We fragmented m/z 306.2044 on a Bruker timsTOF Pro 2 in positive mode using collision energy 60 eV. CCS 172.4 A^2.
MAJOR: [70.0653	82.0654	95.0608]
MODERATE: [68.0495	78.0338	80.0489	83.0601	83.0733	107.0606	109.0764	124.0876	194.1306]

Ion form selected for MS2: [M+H]+. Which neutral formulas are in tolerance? C14H23N7O (+2.3 ppm), C13H28ClN5O (-3.7 ppm), C19H25F2N (+5.3 ppm), C11H27N7OS (-8.7 ppm); 13 CHNOPSFCl formulas within 10 ppm. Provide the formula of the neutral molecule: C14H23N7O. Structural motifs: tertiary amine, pyrrolidine. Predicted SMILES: CCCn1nnnc1CN1CCCC1c1noc(C(C)C)n1.
